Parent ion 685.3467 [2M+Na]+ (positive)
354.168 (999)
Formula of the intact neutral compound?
C19H25NO4
Assign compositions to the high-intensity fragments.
354.168 C19H25NNaO4+
Which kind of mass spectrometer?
Bruker timsTOF Pro 2
Collision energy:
20/40/60 eV combined
Collision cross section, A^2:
270.5
